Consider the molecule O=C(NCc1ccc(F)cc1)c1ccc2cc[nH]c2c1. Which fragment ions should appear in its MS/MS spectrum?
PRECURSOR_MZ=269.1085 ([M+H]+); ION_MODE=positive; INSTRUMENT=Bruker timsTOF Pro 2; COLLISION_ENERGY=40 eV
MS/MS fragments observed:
Big peaks:
109.0459
Mid-size peaks:
83.0296 144.0456
Small peaks:
116.0505 118.0659
CCS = 164.2
